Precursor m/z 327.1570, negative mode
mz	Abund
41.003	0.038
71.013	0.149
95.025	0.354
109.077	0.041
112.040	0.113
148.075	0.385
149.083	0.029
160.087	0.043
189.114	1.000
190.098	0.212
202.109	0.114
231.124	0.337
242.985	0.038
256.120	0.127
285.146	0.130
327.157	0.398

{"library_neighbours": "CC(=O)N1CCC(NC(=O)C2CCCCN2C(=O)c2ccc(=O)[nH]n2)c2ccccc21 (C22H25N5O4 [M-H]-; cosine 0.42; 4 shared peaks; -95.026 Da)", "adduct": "[M-H]-", "formula": "C16H20N6O2", "precursor_ion": "C16H19N6O2-", "fragments": "285.146 C14H17N6O-, 231.124 C12H15N4O-, 190.098 C10H12N3O-, 189.114 C10H13N4-, 95.025 C4H3N2O-", "neutral_losses": "C2H2O (ketene) to 285.146", "rdbe": "10", "smiles": "CC(=O)N1CC(C(=O)Nc2cc(C(C)C)nn2-c2ncccn2)C1", "name": "1-acetyl-N-[3-(propan-2-yl)-1-(pyrimidin-2-yl)-1H-pyrazol-5-yl]azetidine-3-carboxamide", "instrument": "Orbitrap ID-X", "collision_energy": "30% (normalized)"}
